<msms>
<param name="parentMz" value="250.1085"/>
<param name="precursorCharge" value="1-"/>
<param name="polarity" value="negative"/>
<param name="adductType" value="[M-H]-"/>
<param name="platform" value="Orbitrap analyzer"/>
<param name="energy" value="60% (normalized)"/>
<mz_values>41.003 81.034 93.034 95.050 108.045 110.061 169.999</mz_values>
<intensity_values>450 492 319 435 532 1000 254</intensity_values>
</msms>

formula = C13H17NO4
smiles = Cc1cc(C)c(C(=O)N2CCCCC2C(=O)O)o1
